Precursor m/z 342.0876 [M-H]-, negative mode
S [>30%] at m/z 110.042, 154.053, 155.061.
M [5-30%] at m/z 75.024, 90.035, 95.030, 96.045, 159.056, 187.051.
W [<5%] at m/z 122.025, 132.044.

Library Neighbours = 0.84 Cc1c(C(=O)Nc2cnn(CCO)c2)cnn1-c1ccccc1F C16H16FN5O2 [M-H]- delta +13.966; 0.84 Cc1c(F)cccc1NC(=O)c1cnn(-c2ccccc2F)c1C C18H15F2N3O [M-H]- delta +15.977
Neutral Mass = 343.0968
Formula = C17H14FN3O4
Fragments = 187.051 C10H7N2O2-; 155.061 C10H7N2-; 96.045 C5H6NO-; 95.030 C6H4F-; 75.024 C6H3-
Smiles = Cc1c(C(=O)NCc2ccc(C(=O)O)o2)cnn1-c1ccccc1F
Name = 5-({[1-(2-fluorophenyl)-5-methyl-1H-pyrazol-4-yl]formamido}methyl)furan-2-carboxylic acid
Instrument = Bruker timsTOF Pro 2
Collision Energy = 60 eV
Ccs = 180.4
